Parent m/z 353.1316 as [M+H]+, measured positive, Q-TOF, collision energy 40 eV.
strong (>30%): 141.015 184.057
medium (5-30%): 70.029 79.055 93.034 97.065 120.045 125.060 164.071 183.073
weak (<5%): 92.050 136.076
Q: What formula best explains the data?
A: C17H18F2N2O4
Q: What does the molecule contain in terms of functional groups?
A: ester, amide, methoxy, benzene ring, aryl fluoride
Q: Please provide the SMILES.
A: COC(=O)C12CC(C(=O)NCCNC(=O)c3c(F)cccc3F)(C1)C2
